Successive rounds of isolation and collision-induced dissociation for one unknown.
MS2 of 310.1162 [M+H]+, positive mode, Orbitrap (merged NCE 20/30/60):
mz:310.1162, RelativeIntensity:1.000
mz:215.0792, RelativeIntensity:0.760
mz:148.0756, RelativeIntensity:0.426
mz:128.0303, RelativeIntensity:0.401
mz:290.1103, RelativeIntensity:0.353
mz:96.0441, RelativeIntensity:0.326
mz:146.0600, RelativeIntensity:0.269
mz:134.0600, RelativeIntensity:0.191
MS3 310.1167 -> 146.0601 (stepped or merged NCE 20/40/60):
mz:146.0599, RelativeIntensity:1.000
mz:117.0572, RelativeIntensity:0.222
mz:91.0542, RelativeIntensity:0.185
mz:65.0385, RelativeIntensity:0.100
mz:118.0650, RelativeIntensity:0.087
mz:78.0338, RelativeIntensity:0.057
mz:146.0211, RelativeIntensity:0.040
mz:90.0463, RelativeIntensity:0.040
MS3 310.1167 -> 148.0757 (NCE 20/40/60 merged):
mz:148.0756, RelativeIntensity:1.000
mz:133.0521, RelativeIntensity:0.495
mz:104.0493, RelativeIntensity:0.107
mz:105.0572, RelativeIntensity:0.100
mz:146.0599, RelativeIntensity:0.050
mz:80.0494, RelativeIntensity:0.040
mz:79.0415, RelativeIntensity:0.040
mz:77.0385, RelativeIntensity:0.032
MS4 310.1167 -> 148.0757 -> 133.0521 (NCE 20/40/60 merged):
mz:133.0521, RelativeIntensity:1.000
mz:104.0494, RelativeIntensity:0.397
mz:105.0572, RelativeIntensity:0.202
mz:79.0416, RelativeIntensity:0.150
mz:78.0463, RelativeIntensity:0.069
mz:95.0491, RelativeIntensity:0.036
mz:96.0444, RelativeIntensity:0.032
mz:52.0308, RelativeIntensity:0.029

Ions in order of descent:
C15H15F3N3O+ -(C6H7F3N2)-> C9H8NO+
C15H15F3N3O+ -(C6H5F3N2)-> C9H10NO+ -(CH3)-> C8H7NO+
Formula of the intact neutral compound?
C15H14F3N3O
Enter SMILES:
FC(F)(F)c1cccnc1N1CC(COc2cccnc2)C1
